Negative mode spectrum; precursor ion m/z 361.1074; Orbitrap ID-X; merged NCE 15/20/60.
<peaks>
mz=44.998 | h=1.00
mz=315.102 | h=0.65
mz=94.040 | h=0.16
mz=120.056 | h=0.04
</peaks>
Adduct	[M+HCOO]-
Neutral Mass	316.1091
Formula	C16H17ClN4O
Precursor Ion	C17H18ClN4O3-
Groups	amide, benzene ring, piperidine, pyrimidine, aryl chloride
Smiles	O=C(c1ccccc1Cl)N1CCC(Nc2ccncn2)CC1
